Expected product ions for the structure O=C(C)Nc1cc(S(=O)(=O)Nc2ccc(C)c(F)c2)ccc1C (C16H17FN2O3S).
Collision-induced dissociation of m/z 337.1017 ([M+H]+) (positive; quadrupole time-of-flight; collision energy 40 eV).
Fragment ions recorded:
mass/charge: 125.064,124.056,148.077,106.065,140.052,79.055,77.039,103.055,107.050,216.106,97.045,158.060
Intensity: 1000,591,163,90,85,75,73,69,58,42,41,35
ion: -,C7H7FN+,-,C7H8N+,-,-,C6H5+,-,-,-,C6H6F+,-
CCS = 182.6
